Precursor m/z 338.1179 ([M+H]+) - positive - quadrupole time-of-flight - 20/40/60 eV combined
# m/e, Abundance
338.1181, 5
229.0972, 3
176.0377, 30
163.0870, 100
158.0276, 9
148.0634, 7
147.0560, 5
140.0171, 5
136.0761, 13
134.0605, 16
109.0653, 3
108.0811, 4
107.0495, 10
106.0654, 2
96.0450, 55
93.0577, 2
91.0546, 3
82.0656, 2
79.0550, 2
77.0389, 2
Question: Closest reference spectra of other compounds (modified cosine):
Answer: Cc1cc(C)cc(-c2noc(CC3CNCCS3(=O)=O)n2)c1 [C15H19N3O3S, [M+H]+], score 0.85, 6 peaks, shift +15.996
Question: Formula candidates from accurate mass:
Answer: C15H19N3O4S (+3.0 ppm), C12H23N3O4S2 (-7.0 ppm), C19H11N7 (+9.0 ppm); 69 CHNOPSFCl formulas within 10 ppm
Question: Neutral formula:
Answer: C15H19N3O4S
Question: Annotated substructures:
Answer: sulfone; methoxy; secondary amine; benzene ring
Question: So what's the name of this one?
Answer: 2-{[3-(2-methoxy-4-methylphenyl)-1,2,4-oxadiazol-5-yl]methyl}-1lambda6-thiomorpholine-1,1-dione
Question: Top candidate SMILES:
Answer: COc1cc(C)ccc1-c1noc(CC2CNCCS2(=O)=O)n1
